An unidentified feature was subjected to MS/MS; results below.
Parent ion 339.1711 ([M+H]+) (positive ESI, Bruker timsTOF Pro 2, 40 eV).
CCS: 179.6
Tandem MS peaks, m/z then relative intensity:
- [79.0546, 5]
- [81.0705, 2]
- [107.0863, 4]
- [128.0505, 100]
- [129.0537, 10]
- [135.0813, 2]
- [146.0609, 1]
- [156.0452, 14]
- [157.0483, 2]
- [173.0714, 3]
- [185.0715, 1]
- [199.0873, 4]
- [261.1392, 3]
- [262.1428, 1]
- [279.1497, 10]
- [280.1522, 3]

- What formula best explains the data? C20H22N2O3
- Which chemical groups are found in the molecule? ester, amide, methoxy, benzene ring, pyridine, pyrrolidine
- Annotation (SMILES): C(=O)(c1ccc2ccccc2n1)N1C(C(=O)OC)CC2CCCCC21
- Name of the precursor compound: methyl 1-(quinoline-2-carbonyl)-octahydro-1H-indole-2-carboxylate
